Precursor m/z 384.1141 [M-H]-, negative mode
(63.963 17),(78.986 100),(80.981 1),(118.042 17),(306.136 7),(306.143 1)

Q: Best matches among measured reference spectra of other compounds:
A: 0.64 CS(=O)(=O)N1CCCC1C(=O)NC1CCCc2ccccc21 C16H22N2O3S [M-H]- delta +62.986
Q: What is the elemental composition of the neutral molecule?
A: C18H19N5O3S
Q: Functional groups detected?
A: amide; sulfonamide; benzene ring; pyridine
Q: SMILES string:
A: CS(=O)(=O)N1Cc2ccccc2CC1C(=O)NCc1nnc2ccccn12
Q: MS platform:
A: Bruker timsTOF Pro 2
Q: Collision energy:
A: 40 eV
Q: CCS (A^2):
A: 182.3
